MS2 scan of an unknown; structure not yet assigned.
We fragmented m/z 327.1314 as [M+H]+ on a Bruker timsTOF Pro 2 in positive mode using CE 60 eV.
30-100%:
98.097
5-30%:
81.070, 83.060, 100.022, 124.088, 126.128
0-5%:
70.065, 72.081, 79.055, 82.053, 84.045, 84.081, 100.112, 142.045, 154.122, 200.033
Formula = C14H22N4OS2
Name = 1-(azepan-1-yl)-2-{[5-(cyclopropylamino)-1,3,4-thiadiazol-2-yl]sulfanyl}propan-1-one
Smiles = CC(Sc1nnc(NC2CC2)s1)C(=O)N1CCCCCC1
